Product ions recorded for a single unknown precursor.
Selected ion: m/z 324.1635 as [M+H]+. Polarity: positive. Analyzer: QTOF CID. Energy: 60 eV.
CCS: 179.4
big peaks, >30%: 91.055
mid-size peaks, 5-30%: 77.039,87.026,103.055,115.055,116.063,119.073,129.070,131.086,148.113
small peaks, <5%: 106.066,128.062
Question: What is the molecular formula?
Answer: C17H25NO3S
Question: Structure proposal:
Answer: CC(C)CS(=O)(=O)CCC(=O)NCC1(c2ccccc2)CC1
Question: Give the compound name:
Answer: 3-(2-methylpropanesulfonyl)-N-[(1-phenylcyclopropyl)methyl]propanamide
